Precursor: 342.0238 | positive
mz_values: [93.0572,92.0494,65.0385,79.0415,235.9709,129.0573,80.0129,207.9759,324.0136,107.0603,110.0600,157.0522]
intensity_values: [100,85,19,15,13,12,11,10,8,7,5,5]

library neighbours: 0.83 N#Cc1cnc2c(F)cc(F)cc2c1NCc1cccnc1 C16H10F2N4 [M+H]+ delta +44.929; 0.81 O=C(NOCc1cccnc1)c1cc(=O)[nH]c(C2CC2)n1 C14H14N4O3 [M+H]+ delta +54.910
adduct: [M+H]+
formula: C16H12BrN3O
fragments: 93.0572 C6H7N+, 92.0494 C6H6N+, 79.0415 C5H5N+
smiles: O=c1ccc(-c2cccc(Br)c2)nn1Cc1cccnc1
instrument: Orbitrap ID-X
collision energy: NCE 60
